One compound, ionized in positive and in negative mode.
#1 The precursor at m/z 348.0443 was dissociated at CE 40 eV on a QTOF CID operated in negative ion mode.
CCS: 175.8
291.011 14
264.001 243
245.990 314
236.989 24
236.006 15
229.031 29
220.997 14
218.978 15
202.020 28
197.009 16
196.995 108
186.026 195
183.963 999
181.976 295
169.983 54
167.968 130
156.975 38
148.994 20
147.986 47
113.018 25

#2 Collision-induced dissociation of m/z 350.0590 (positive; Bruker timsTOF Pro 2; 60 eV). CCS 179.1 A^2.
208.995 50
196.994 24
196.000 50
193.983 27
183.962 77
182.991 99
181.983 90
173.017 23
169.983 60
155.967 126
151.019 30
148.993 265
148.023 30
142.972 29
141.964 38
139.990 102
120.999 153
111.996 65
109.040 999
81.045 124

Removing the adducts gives 349.0516 from 348.0443 as [M-H]-, 349.0517 from 350.0590 as [M+H]+.
{"formula": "C13H12ClN7OS", "fragments": "from the [M+H]+ precursor, 183.962 C7H3ClNOS+; 155.967 C6H3ClNS+; 120.999 C6H3NS+; 109.040 C5H5N2O+; 81.045 C4H5N2+", "smiles": "c1cnn(C)c1C(=O)Nc1cc(Cl)ccc1Sc1nnnn1C"}
